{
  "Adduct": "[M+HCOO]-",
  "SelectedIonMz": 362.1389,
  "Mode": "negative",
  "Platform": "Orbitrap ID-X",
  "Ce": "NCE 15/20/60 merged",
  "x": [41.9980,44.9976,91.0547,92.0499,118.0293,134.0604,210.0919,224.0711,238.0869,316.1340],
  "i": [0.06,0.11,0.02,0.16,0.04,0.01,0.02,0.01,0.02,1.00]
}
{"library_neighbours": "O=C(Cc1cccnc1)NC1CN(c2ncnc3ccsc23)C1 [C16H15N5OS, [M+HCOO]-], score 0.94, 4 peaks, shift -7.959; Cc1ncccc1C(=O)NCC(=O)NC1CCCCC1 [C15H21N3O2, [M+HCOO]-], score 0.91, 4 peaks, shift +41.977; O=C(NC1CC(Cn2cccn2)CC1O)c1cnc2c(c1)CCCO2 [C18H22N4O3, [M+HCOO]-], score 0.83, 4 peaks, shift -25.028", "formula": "C21H19NO2", "fragments": "316.1340 C21H18NO2-; 118.0293 C7H4NO-; 92.0499 C6H6N-; 41.9980 CNO-", "smiles": "c1ccc(C(O)c2ccccc2)cc1NC(=O)c1ccc(C)cc1"}
